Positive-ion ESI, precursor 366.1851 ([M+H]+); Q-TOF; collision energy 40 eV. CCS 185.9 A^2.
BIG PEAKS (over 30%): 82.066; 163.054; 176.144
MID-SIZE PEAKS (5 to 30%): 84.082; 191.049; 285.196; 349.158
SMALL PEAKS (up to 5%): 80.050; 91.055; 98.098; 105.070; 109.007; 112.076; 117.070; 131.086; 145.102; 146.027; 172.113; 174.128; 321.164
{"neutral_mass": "365.1773", "formula": "C18H27N3O3S", "fragments": "349.158 C18H25N2O3S+, 285.196 C18H25N2O+, 176.144 C12H18N+, 174.128 C12H16N+, 131.086 C10H11+, 109.007 CH5N2O2S+, 84.082 C5H10N+, 82.066 C5H8N+", "neutral_losses": "H3N (ammonia) to 349.158", "diagnostic_ions": "91.055 = benzyl/tropylium; 84.082 = tetrahydropyridinium (piperidine type)", "smiles": "NS(=O)(=O)N1CCC(C(=O)N2CCCC(c3ccccc3)CC2)CC1", "name": "4-(4-phenylazepane-1-carbonyl)piperidine-1-sulfonamide"}
